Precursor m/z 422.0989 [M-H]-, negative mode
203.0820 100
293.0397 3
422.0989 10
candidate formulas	C17H13F4N7O2 (-1.2 ppm), C16H17F4N3O6 (+2.0 ppm), C22H18FN3O3S (+2.1 ppm), C12H19F2N9O2S2 (-2.2 ppm), C16H20F3N3O5S (-3.3 ppm); 112 CHNOPSFCl formulas within 5 ppm
formula	C22H18FN3O3S
precursor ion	C22H17FN3O3S-
rdbe	15
groups	carboxylic acid, amide, benzene ring, indole, thiazole, aryl fluoride
smiles	O=C(Cc1csc(-c2ccc(F)cc2)n1)NC(Cc1c[nH]c2ccccc12)C(=O)O
instrument	Orbitrap ID-X
collision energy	NCE 20
